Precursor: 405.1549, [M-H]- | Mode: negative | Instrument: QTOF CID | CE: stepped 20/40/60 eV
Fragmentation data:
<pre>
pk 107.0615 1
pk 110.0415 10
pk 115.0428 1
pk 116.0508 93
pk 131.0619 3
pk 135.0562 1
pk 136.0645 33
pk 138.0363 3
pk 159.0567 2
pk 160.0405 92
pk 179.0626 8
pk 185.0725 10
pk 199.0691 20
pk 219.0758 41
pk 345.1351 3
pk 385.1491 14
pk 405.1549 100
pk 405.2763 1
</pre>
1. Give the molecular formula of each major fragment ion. 219.0758 C9H10F3N2O-, 136.0645 C7H8N2O-, 116.0508 C8H6N-
2. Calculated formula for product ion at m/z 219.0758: C9H10F3N2O-
3. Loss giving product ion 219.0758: C11H10N2O
4. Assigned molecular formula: C20H21F3N4O2
5. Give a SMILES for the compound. N1(C(=O)c2cccc3cc[nH]c23)CCOCC1c1c(C)nn(CC(F)(F)F)c1C
6. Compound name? 7-{3-[3,5-dimethyl-1-(2,2,2-trifluoroethyl)-1H-pyrazol-4-yl]morpholine-4-carbonyl}-1H-indole
